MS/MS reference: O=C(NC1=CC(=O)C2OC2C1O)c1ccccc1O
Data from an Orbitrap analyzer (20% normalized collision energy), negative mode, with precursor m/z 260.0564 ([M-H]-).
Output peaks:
# HIGH (30-100%)
122.0244 [C6H4NO2-] 123.0084 [C6H3O3-] 136.0401 [C7H6NO2-] 137.0240 [C7H5O3-] 140.0350 [C6H6NO3-] 242.0451 [C13H8NO4-] 260.0555 [C13H10NO5-]
# MID (5-30%)
93.0342 [C6H5O-] 96.0452 [C5H6NO-] 118.0295 [C7H4NO-]
# LOW (0-5%)
41.9982 [CNO-] 95.0135 [C5H3O2-] 112.0401 [C5H6NO2-]
